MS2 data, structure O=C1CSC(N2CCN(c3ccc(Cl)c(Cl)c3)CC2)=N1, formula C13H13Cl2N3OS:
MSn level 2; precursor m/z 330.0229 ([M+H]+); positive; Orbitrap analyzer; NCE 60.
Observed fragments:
mass/charge         int
     56.050          31
     73.011          39
     86.006          18
     88.022          49
    115.033          74
    118.065          13
    143.028          55
    152.026          57
    153.034         100
    171.972          34
    172.967          11
    188.003          36
